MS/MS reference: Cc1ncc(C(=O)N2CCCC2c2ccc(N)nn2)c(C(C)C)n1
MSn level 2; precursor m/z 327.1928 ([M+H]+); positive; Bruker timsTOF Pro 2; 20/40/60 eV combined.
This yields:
BIG PEAKS (30-100%): [148.0873 / 163.0873 / 327.1937]
MID-SIZE PEAKS (5-30%): [94.0654 / 96.0559 / 118.0654 / 133.0653 / 135.0917 / 136.0856 / 145.0764 / 146.0736 / 165.1139]
Ion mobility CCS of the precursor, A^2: 182.7
